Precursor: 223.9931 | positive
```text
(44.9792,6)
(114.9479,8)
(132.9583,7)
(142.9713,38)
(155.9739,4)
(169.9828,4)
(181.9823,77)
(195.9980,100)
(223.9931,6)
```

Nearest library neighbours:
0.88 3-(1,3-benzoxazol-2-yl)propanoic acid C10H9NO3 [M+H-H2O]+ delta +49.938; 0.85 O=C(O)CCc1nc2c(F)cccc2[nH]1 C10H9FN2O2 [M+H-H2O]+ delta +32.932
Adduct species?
[M+H-H2O]+
Mass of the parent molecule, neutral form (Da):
240.9964
Candidate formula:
C10H8ClNO2S
Fragmentation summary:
195.9980 C9H7ClNS+; 181.9823 C8H5ClNS+; 169.9828 C7H5ClNS+
Structural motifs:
carboxylic acid; benzene ring; thiazole; aryl chloride
Annotated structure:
O=C(O)CCc1nc2cc(Cl)ccc2s1
Which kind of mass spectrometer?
Orbitrap ID-X
Collision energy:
45% (normalized)
